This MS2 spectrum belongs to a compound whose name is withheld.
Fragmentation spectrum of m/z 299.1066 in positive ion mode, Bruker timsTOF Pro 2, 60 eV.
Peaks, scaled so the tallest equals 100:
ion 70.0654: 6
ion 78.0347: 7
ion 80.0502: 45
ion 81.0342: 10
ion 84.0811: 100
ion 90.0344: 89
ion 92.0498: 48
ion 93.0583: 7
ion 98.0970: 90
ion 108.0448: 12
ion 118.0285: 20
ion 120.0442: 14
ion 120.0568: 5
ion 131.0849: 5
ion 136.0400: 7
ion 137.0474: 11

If [M+H]+ is correct, the neutral compound is 299.1066 - 1.0073 = 298.0993 Da.
Taking C13H18N2O4S from the 43 candidates at 10 ppm (+2.0 ppm error, RDBE 6).
Fragments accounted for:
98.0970 C6H12N+, loss of C7H7NO4S
92.0498 C6H6N+, loss of C7H13NO4S
90.0344 C6H4N+, loss of C7H15NO4S
84.0811 C5H10N+, loss of C8H9NO4S; tetrahydropyridinium (piperidine type)
80.0502 C5H6N+, loss of C8H13NO4S
Fragmentation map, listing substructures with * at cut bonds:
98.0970 *N1CCCC(C)C1
92.0498 *Nc1cccc(*)c1
90.0344 *Nc1cccc(*)c1
84.0811 *C1CCCN(*)C1
Result: 3-{[(3-methylpiperidin-1-yl)sulfonyl]amino}benzoic acid | C13H18N2O4S | CC1CCCN(S(=O)(=O)Nc2cccc(C(=O)O)c2)C1
